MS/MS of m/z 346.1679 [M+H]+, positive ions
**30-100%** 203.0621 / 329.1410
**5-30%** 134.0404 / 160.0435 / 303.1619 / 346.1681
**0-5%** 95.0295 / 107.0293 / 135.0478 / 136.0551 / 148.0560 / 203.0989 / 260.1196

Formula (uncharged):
C17H20FN5O2
Which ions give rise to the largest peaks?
329.1410 C17H18FN4O2+; 303.1619 C16H20FN4O+; 260.1196 C14H15FN3O+; 203.0621 C11H8FN2O+; 160.0435 C9H5FN2+
Identified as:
4-[1-(3-fluorophenyl)-5-methyl-1H-pyrazole-3-carbonyl]-1,4-diazepane-1-carboxamide
Give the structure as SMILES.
Cc1cc(C(=O)N2CCCN(C(N)=O)CC2)nn1-c1cccc(F)c1
Which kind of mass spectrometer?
Bruker timsTOF Pro 2
Energy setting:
20/40/60 eV combined
Collision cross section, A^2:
177.4
